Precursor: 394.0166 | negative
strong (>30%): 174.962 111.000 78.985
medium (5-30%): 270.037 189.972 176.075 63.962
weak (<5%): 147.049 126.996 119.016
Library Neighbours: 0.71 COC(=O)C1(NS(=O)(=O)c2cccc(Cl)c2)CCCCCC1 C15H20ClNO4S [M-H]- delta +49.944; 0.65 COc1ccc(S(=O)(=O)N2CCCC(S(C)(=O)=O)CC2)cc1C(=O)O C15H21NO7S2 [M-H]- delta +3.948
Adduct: [M-H]-
Formula: C14H18ClNO6S2
Precursor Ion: C14H17ClNO6S2-
Fragments: 270.037 C12H13ClNO2S-, 189.972 C6H5ClNO2S-, 176.075 C7H14NO2S-, 174.962 C6H4ClO2S-, 126.996 C6H4ClO-, 111.000 C6H4Cl-, 78.985 CH3O2S-, 63.962 O2S-
Smiles: O=C(O)c1ccc(S(=O)(=O)N2CCC(CS(C)(=O)=O)CC2)c(Cl)c1
Instrument: Bruker timsTOF Pro 2
Collision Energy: 40 eV
Ccs: 198.8
